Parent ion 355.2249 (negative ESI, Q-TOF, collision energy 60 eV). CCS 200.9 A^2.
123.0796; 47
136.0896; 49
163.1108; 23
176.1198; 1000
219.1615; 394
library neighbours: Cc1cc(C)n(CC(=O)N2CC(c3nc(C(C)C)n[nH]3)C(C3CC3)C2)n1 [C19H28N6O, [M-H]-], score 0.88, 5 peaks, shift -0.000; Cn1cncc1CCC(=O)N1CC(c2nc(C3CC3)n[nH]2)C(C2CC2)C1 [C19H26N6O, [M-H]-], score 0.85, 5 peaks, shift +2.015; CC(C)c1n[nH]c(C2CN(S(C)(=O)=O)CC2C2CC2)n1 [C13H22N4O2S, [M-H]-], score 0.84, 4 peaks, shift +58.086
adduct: [M-H]-
neutral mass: 356.2325
candidate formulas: C19H28N6O (-0.8 ppm), C11H32N8O3S (+1.0 ppm), C11H30ClFN10 (-1.6 ppm), C16H34F2N2O2S (+3.6 ppm), C21H37ClS (+4.8 ppm); 28 CHNOPSFCl formulas within 10 ppm
formula: C19H28N6O
fragments: 219.1615 C12H19N4-, 176.1198 C10H14N3-, 136.0896 C7H10N3-
smiles: Cc1c(CC(=O)N2CC(c3nc(C(C)C)n[nH]3)C(C3CC3)C2)cnn1C
